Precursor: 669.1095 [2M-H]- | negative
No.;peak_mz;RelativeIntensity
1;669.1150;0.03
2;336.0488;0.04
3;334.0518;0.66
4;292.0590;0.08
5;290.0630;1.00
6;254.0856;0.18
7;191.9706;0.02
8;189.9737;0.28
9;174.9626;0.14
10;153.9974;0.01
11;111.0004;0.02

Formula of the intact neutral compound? C13H18ClNO5S
Exercise: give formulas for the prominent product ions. 334.0518 C13H17ClNO5S-, 290.0630 C12H17ClNO3S-, 254.0856 C12H16NO3S-, 189.9737 C6H5ClNO2S-, 174.9626 C6H4ClO2S-
Output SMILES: CC(C)C(C)(O)CNS(=O)(=O)c1ccc(C(=O)O)c(Cl)c1
Which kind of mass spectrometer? Bruker timsTOF Pro 2
Which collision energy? stepped 20/40/60 eV
Collision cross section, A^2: 239.2
